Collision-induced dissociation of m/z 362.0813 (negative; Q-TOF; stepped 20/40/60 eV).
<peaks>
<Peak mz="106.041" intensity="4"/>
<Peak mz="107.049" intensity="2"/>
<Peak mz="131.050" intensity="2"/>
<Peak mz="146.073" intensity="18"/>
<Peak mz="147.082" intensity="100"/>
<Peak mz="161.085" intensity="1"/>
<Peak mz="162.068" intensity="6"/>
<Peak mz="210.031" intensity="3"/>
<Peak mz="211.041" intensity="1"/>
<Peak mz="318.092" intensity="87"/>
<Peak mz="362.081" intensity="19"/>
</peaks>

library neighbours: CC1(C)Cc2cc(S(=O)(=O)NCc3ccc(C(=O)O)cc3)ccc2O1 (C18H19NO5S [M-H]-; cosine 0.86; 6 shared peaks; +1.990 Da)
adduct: [M-H]-
neutral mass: 363.0889
candidate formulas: C16H17N3O5S (-0.9 ppm), C19H22ClNS2 (+1.0 ppm), C10H23Cl2N5O3S (-3.6 ppm), C12H24F2NO3PS2 (-4.8 ppm), C17H19ClN3O2P (-4.9 ppm); 110 CHNOPSFCl formulas within 10 ppm
formula: C16H17N3O5S
rdbe: 10
smiles: CC1(C)Cc2cc(S(=O)(=O)NCc3ncc(C(=O)O)cn3)ccc2O1
